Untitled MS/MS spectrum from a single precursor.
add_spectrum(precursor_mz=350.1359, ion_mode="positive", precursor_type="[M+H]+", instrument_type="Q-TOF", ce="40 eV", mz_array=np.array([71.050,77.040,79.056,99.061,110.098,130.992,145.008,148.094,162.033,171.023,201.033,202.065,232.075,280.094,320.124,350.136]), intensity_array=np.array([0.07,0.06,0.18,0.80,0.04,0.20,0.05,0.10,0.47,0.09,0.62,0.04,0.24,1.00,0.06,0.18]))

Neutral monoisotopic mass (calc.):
349.1272
What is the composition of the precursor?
C14H22F2N3O3S+
Determine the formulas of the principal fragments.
280.094 C10H16F2N3O2S+; 201.033 C7H9N2O3S+; 99.061 C6H8F+
Write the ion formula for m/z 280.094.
C10H16F2N3O2S+
Precursor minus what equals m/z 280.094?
C4H6O
Give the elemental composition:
C14H21F2N3O3S
Calc. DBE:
5
Present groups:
sulfonamide, pyrazole
Top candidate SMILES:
CN(C1CCC(F)(F)CC1)S(=O)(=O)c1cnn(C2CCOC2)c1
